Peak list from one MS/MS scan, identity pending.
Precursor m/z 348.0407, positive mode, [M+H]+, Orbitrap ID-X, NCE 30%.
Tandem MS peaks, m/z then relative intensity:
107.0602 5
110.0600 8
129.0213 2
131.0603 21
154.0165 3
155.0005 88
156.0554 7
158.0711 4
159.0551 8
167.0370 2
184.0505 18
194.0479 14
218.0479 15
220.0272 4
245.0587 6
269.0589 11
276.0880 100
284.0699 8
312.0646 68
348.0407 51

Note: [M+H]+ assumed; M = 348.0407 - 1.0073 = 347.0334 Da.
Candidate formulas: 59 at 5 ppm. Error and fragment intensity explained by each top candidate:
C13H7ClFN7O2 +0.1 ppm, 75%
C14H11ClN5O2P -1.3 ppm, 75%
C15H11Cl2N5O -1.8 ppm, 75%
Result: C15H11Cl2N5O (-1.8 ppm, RDBE 12). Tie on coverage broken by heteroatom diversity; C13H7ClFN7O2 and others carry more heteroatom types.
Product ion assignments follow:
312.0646 C15H11ClN5O+, loss of hydrogen chloride (ClH)
284.0699 C14H11ClN5+, loss of CHClO
276.0880 C15H10N5O+, loss of Cl2H2
220.0272 C10H7ClN3O+, loss of C5H5ClN2
184.0505 C10H6N3O+, loss of C5H6Cl2N2
107.0602 C6H7N2+, loss of C9H5Cl2N3O
The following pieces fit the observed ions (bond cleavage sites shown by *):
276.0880 *c1cccc(-n2ncc(NCc3ccccn3)c(*)c2=O)n1
107.0602 *NCc1ccccn1
The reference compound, O=c1c(Cl)c(NCc2ccccn2)cnn1-c1cccc(Cl)n1, has the formula C15H11Cl2N5O.
